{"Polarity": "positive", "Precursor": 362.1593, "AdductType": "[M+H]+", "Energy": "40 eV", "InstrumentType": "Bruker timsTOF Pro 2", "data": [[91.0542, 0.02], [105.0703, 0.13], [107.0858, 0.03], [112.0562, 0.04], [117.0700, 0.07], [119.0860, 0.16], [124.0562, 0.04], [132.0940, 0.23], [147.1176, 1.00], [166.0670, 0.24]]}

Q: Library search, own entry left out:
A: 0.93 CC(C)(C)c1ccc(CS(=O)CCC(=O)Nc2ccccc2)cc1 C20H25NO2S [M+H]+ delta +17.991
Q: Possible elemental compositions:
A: C20H24FNO2S (+2.3 ppm), C10H25F2N7OS2 (-2.7 ppm), C12H20F5N5O2 (-4.7 ppm), C15H27N3O3S2 (+7.3 ppm); 69 CHNOPSFCl formulas within 10 ppm
Q: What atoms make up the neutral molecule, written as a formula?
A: C20H24FNO2S
Q: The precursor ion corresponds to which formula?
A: C20H25FNO2S+
Q: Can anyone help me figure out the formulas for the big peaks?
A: 166.0670 C9H9FNO+; 124.0562 C7H7FN+; 119.0860 C9H11+; 117.0700 C9H9+; 112.0562 C6H7FN+
Q: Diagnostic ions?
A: 91.0542 = benzyl/tropylium
Q: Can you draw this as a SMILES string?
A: CC(C)(C)c1ccc(CS(=O)CCC(=O)Nc2ccc(F)cc2)cc1
